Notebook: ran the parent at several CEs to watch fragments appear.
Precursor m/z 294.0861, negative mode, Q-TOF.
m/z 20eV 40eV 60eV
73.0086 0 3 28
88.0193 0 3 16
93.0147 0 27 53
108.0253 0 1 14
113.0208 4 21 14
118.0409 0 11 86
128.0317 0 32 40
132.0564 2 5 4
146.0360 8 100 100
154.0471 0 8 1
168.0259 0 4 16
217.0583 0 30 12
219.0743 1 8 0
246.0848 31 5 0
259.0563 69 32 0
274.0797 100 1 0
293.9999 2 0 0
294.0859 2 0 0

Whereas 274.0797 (C14H10F2N3O-) is the most intense fragment under gentle conditions, 146.0360 (C7H4N3O-) prevails under harsh ones.
Q: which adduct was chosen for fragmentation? [M-H]-
Elemental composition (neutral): C14H12F3N3O
Structure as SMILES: CN(CC(=O)Nc1cc(F)cc(F)c1)c1ncccc1F
